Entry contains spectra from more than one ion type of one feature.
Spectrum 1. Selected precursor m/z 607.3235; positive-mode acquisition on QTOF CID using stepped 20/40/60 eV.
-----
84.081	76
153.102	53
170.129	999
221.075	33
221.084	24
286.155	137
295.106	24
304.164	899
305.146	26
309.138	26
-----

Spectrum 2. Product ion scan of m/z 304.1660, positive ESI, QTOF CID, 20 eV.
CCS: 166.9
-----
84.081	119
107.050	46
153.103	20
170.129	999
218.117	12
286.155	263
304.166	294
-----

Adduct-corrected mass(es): 303.1581 from 607.3235 as [2M+H]+, 303.1587 from 304.1660 as [M+H]+.
{"formula": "C16H21N3O3", "fragments": "from the [M+H]+ precursor, 286.155 C16H20N3O2+, 170.129 C8H16N3O+, 107.050 C7H7O+, 84.081 C5H10N+", "smiles": "c1(O)ccccc1CC(=O)N1CCC(N2CCNC2=O)CC1"}
